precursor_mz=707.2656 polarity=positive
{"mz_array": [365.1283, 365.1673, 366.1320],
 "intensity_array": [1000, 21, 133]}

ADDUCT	[2M+Na]+
FORMULA	C19H19FN2O3
INSTRUMENT	Bruker timsTOF Pro 2
COLLISION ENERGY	60 eV
CCS	265.8
